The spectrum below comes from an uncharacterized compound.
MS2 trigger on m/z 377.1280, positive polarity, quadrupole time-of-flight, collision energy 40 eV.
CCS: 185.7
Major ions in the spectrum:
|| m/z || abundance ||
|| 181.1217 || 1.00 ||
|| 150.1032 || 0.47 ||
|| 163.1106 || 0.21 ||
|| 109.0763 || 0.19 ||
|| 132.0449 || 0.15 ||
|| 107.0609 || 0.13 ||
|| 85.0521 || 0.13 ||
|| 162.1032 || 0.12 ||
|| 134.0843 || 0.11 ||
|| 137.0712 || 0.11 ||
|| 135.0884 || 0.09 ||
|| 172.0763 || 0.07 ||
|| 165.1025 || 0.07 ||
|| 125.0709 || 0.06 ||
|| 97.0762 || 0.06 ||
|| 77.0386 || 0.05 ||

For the [M+H]+ case the neutral comes to 377.1280 - 1.0073 = 376.1207 Da.
A 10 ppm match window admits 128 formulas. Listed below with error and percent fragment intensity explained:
C15H14F2N8O2 -0.1 ppm, 100%
C17H20N4O4S +0.5 ppm, 100%
C10H20N10O2S2 -1.3 ppm, 100%
C16H18FN6O2P -1.5 ppm, 100%
C16H22ClFN2O5 +1.6 ppm, 100%
Fragment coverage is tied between C17H20N4O4S and C15H14F2N8O2; the assignment is C17H20N4O4S (+0.5 ppm, RDBE 10).
Can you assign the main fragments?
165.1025 C9H13N2O+, loss of C8H8N2O3S
162.1032 C9H12N3+, loss of C8H9NO4S
150.1032 C8H12N3+, loss of C9H9NO4S
137.0712 C7H9N2O+, loss of C10H12N2O3S
134.0843 C8H10N2+, loss of C9H11N2O4S
132.0449 C8H6NO+, loss of C9H15N3O3S
125.0709 C6H9N2O+, loss of C11H12N2O3S
109.0763 C6H9N2+, loss of C11H12N2O4S
107.0609 C6H7N2+, loss of C11H14N2O4S
Final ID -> n1cc(C2OCCC2NS(=O)(=O)Cc2noc3ccccc23)cn1CC | C17H20N4O4S
